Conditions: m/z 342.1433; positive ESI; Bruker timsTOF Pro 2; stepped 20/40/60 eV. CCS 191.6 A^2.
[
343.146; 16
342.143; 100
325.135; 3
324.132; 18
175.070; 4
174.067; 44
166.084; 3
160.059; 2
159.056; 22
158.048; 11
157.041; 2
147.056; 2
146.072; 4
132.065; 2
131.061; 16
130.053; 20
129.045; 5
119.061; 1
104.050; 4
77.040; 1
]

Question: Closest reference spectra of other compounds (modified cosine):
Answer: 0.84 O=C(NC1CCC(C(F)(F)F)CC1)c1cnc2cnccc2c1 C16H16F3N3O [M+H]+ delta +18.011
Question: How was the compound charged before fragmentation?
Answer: [M+H]+
Question: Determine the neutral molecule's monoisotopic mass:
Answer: 341.1351
Question: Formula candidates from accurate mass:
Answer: C11H16FN9O3 (0.0 ppm), C13H20ClN7O2 (-2.0 ppm), C16H18F3N3O2 (+2.7 ppm); 57 CHNOPSFCl formulas within 10 ppm
Question: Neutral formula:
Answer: C16H18F3N3O2
Question: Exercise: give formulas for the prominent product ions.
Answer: 174.067 C9H8N3O+, 159.056 C9H7N2O+, 130.053 C8H6N2+
Question: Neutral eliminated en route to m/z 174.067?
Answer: C7H11F3O
Question: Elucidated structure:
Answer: c12ccc(C(=O)NC3CCC(C(F)(F)F)CC3)cc1nc(CO)[nH]2
Question: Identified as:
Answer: 2-(hydroxymethyl)-N-[4-(trifluoromethyl)cyclohexyl]-1H-1,3-benzodiazole-5-carboxamide
